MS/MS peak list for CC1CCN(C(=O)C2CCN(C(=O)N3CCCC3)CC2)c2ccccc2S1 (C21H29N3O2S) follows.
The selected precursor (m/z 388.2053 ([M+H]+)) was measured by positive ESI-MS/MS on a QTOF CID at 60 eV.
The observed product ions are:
m/z (Th),RA (%),annotation
67.0550,22,C5H7+
94.0659,15,C6H8N+
98.0608,30,C5H8NO+
109.0112,9,C6H5S+
110.0606,16,C6H8NO+
124.0221,16,C6H6NS+
136.0220,100,C7H6NS+
138.0377,30,C7H8NS+
138.0552,23,C7H8NO2+
150.0381,22,C8H8NS+
152.0171,11,C7H6NOS+
162.0380,14,C9H8NS+
164.0170,11,C8H6NOS+
176.0532,10,C10H10NS+
202.0685,11,C12H12NS+
220.0795,22,C12H14NOS+
